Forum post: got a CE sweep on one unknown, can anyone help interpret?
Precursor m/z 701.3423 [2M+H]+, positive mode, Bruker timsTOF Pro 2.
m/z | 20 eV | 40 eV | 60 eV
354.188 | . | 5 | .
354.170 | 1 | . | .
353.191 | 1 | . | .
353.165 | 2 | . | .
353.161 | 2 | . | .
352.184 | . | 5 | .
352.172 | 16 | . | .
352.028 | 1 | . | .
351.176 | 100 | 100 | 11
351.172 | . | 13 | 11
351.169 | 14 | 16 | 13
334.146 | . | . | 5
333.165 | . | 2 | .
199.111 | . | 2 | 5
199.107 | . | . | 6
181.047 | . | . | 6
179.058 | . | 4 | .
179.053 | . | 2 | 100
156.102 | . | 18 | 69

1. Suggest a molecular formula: C18H26N2O3S
2. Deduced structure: CC1CCc2c(C(=O)NCC3CCC(C(=O)N(C)C)O3)csc2C1
